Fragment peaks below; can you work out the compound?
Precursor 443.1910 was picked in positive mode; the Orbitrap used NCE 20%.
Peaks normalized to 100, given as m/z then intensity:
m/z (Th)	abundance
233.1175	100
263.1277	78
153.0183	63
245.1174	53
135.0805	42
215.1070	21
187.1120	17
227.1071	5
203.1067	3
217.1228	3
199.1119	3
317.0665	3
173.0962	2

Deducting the [M+H]+ adduct from the precursor gives 443.1910 - 1.0073 = 442.1837 Da.
My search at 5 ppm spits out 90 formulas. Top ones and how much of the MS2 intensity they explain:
C15H23FN10O5 +0.1 ppm, 99%
C21H30O10 -0.4 ppm, 98%
C16H27N8O5P -1.1 ppm, 99%
Tied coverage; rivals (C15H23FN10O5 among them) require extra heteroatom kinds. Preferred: C21H30O10, -0.4 ppm, RDBE 7.
Reading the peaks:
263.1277 C15H19O4+, loss of a hexose (C6H12O6)
245.1174 C15H17O3+, loss of C6H14O7
233.1175 C14H17O3+, loss of C7H14O7
227.1071 C15H15O2+, loss of C6H16O8
215.1070 C14H15O2+, loss of C7H16O8
187.1120 C13H15O+, loss of C8H16O9
135.0805 C9H11O+, loss of C12H20O9
ID: CC(C=CC1(O)C(C)=CC(=O)CC1(C)COC1OC(CO)C(O)C(O)C1O)=CC(=O)O  FORMULA: C21H30O10
Biological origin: Persea americana
